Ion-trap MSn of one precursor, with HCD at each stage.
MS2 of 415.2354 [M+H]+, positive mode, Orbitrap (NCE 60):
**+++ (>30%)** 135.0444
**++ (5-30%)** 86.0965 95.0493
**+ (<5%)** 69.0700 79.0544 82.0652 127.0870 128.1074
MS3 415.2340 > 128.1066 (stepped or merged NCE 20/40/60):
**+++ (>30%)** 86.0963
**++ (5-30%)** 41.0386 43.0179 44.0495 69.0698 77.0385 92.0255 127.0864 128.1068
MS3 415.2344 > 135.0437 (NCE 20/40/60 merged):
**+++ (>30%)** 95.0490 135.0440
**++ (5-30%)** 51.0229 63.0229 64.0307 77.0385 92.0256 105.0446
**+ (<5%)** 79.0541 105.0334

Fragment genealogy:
C22H31N4O4+ -(C15H17N3O3)-> C7H14NO+
1. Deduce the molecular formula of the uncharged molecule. C22H30N4O4
2. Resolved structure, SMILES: CCC(C)C(NC(C)=O)C(=O)N1CCC(c2noc(-c3ccccc3OC)n2)CC1
